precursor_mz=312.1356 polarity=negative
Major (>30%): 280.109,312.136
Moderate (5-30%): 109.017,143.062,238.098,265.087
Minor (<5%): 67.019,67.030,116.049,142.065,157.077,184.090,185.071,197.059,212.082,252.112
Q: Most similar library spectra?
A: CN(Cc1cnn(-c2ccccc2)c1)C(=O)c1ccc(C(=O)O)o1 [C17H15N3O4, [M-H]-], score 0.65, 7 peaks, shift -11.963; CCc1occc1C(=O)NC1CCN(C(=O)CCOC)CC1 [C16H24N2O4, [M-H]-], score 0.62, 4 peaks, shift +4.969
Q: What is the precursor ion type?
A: [M-H]-
Q: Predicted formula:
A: C17H19N3O3
Q: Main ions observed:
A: 280.109 C16H14N3O2-; 238.098 C14H12N3O-; 212.082 C12H10N3O-; 143.062 C9H7N2-; 109.017 C5H3NO2-; 67.030 C3H3N2-
Q: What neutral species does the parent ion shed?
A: CH4O (methanol) to 280.109
Q: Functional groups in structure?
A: ester; amide; methoxy; benzene ring; pyrazole
Q: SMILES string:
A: COC(=O)C1CC1C(=O)NC(C)c1cccc(-n2cccn2)c1
Q: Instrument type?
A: Bruker timsTOF Pro 2
Q: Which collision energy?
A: 20/40/60 eV combined
Q: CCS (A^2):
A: 181.7
